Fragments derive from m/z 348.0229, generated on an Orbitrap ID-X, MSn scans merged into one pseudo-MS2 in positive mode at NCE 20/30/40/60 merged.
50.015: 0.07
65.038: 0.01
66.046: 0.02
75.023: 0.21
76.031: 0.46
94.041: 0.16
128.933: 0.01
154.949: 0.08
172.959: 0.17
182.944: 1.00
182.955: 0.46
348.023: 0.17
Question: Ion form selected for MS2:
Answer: [M+H]+
Question: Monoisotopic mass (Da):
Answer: 347.0157
Question: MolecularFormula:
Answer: C16H14BrNO3
Question: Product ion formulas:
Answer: 182.944 C7H4BrO+; 172.959 C6H6BrO+; 94.041 C6H6O+; 76.031 C6H4+; 75.023 C6H3+
Question: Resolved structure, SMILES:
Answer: C(C)C(=O)Nc1ccc(OC(=O)c2ccccc2Br)cc1
